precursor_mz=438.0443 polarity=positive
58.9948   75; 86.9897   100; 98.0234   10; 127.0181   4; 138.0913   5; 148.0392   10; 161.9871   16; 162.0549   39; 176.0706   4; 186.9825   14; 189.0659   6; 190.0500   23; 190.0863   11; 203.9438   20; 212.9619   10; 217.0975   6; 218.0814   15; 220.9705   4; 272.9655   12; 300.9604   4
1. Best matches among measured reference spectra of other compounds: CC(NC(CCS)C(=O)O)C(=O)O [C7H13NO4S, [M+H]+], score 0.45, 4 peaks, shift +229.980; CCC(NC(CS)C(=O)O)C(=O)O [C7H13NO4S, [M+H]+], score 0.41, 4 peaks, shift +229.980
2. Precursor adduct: [M+H]+
3. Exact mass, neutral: 437.0368
4. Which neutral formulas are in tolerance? C16H11F4NO9 (+0.1 ppm), C19H17Cl2N3O3S (+0.6 ppm), C10H17Cl2F4N3O7 (-2.2 ppm), C15H15ClF3N5OS2 (+2.7 ppm); 158 CHNOPSFCl formulas within 5 ppm
5. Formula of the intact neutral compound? C19H17Cl2N3O3S
6. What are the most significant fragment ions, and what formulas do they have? 218.0814 C12H12NO3+, 203.9438 C7H4Cl2NS+, 190.0500 C10H8NO3+, 186.9825 C7H5Cl2N2+, 162.0549 C9H8NO2+, 161.9871 C6H6Cl2N+, 86.9897 C3H3OS+, 58.9948 C2H3S+
7. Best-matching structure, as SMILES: CCOc1ccc(NC(=O)C2CC(=O)N=C(Nc3ccc(Cl)c(Cl)c3)S2)cc1
8. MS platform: Orbitrap ID-X
9. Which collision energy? NCE 60%
